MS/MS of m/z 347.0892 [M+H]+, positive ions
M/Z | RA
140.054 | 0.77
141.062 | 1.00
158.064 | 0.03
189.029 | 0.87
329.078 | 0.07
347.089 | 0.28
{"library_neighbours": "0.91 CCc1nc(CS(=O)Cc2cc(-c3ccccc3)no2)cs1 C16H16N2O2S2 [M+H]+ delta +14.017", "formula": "C17H18N2O2S2", "smiles": "CC(C)c1nc(CS(=O)Cc2cc(-c3ccccc3)no2)cs1", "name": "3-phenyl-5-({[2-(propan-2-yl)-1,3-thiazol-4-yl]methanesulfinyl}methyl)-1,2-oxazole", "instrument": "Bruker timsTOF Pro 2", "collision_energy": "20 eV", "ccs": "170.6"}
